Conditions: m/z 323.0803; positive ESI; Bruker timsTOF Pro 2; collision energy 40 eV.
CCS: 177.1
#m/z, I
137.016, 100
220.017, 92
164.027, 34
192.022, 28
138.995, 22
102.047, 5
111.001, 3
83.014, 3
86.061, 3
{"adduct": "[M+H]+", "formula": "C15H15ClN2O4", "smiles": "CC(CNC(=O)Cc1coc(-c2ccc(Cl)cc2)n1)C(=O)O"}
